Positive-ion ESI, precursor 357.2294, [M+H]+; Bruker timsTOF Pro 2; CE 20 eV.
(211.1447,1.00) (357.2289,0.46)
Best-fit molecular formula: C20H28N4O2. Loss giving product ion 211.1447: C9H10N2. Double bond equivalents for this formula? 9. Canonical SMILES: Cn1c(CCN2CCC(C3OCCC3C(N)=O)CC2)nc2ccccc21.
